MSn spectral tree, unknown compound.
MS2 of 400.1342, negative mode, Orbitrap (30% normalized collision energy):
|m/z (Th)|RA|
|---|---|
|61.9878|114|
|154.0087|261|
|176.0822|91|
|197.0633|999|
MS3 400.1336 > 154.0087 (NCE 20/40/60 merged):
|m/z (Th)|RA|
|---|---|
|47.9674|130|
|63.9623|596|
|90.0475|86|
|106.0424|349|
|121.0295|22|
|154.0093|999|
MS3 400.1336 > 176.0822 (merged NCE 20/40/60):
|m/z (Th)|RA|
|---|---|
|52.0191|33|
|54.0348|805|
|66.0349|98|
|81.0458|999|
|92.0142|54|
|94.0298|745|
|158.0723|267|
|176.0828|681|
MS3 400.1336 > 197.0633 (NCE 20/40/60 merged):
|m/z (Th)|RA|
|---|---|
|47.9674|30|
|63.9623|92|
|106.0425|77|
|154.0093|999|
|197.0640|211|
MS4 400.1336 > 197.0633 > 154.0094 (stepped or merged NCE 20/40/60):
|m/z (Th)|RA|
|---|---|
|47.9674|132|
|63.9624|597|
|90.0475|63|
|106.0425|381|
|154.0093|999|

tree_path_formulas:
C20H22N3O4S- -(C11H12O3S)-> C9H10N3O-
C20H22N3O4S- -(C10H9N3O2)-> C10H13O2S- -(C3H7)-> C7H6O2S-
Adduct	[M-H]-
Formula	C20H23N3O4S
Smiles	c1cc(-c2ccc(CNC(=O)Cc3ccc(S(=O)(=O)C(C)C)cc3)o2)n(C)n1
